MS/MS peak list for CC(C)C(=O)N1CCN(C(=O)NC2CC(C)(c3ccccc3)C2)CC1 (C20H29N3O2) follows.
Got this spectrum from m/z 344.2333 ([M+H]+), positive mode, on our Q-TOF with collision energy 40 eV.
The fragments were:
mz,intensity
157.134,12
145.102,9
130.078,3
117.070,8
114.092,4
113.072,11
105.070,3
91.055,3
87.093,100
CCS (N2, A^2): 194.6
